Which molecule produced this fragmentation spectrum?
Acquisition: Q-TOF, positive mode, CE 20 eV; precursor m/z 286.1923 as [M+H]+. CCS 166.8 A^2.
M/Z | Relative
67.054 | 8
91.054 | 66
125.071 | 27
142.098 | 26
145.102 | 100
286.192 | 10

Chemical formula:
C17H23N3O
Translate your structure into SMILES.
OC(CNC(c1ccccc1)C1CCC1)Cn1cccn1
